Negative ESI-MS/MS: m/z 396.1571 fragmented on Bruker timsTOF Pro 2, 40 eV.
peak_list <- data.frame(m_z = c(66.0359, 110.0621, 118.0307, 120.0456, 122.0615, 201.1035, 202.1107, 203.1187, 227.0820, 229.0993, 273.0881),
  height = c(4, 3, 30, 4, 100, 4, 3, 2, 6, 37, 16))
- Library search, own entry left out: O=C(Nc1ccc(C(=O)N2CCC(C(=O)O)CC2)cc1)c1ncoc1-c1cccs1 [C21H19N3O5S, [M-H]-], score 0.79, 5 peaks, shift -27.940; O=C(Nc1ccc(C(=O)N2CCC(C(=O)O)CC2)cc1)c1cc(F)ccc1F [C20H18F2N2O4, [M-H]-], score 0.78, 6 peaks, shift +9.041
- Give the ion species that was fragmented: [M-H]-
- What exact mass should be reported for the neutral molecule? 397.1638
- From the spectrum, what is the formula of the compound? C21H23N3O5
- Peak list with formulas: 273.0881 C14H13N2O4-; 229.0993 C13H13N2O2-; 227.0820 C13H11N2O2-; 201.1035 C12H13N2O-; 122.0615 C7H8NO-; 120.0456 C7H6NO-; 118.0307 C7H4NO-; 66.0359 C4H4N-
- Unsaturation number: 12
- Structure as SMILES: O=C(Nc1ccc(C(=O)N2CCC(C(=O)O)CC2)cc1)c1noc2c1CCCC2
